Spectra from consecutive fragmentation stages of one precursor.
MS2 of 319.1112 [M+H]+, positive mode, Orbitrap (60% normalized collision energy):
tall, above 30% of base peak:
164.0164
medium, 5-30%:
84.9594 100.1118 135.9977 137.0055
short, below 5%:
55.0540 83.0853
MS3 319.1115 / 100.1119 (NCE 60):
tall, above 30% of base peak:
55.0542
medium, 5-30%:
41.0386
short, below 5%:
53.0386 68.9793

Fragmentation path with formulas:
C16H19N2O3S+, minus C10H5NO3S gives C6H14N+
Which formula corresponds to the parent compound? C16H18N2O3S
Structure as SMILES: CC1CCCCN1C(=O)Cn1c(=O)sc2ccccc2c1=O
